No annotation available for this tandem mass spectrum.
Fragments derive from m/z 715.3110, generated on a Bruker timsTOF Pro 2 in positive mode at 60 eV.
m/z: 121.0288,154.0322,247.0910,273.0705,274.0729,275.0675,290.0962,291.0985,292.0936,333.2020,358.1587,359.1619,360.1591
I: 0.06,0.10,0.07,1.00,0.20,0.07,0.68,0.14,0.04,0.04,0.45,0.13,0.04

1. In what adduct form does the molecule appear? [2M+H]+
2. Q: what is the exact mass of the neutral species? 357.1511
3. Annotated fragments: 358.1587 C19H24N3O2S+, 247.0910 C13H15N2OS+, 154.0322 C7H8NOS+
4. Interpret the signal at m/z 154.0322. C7H8NOS+
5. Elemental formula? C19H23N3O2S
6. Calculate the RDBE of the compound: 10
7. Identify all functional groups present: amide; benzene ring; thiazole
8. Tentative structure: CCCc1ncc(C(=O)Nc2ccc(C(=O)NC3CCCC3)cc2)s1
